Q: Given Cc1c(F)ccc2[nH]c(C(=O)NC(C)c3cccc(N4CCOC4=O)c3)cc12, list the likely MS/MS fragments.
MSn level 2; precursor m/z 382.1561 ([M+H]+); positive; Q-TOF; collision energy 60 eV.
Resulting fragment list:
77.040 (30), 91.055 (40), 103.055 (55), 104.063 (76), 105.070 (32), 117.058 (60), 118.066 (98), 130.066 (100), 131.074 (86), 135.049 (39), 146.098 (51), 150.072 (47)
CCS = 190.8
